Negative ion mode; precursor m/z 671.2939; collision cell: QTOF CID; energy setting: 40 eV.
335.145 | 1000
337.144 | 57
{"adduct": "[2M-H]-", "formula": "C17H24N2O3S"}
